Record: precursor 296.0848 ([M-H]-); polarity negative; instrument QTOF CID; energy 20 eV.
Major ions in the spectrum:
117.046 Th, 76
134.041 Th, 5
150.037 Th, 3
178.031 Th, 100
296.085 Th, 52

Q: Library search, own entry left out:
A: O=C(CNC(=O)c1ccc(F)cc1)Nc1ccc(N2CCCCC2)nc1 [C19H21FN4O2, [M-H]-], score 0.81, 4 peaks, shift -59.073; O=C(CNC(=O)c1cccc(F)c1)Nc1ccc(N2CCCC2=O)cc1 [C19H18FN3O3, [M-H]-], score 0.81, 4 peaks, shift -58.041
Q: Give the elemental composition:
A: C16H12FN3O2
Q: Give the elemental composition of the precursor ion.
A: C16H11FN3O2-
Q: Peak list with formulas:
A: 178.031 C9H5FNO2-, 134.041 C8H5FN-, 117.046 C7H5N2-
Q: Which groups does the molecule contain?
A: amide; nitrile; benzene ring; aryl fluoride
Q: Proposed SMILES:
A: N#Cc1cccc(NC(=O)CNC(=O)c2ccc(F)cc2)c1
